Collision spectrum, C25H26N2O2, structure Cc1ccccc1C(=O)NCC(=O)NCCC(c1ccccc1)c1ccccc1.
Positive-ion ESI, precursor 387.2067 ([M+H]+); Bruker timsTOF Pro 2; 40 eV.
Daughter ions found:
over 30%: [91.0545 [C7H7+] / 119.0496 [C8H7O+]]
5 to 30%: [117.0704 [C9H9+] / 167.0861 [C13H11+] / 212.1437 [C15H18N+]]
up to 5%: [195.1179 [C15H15+]]
CCS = 199.3
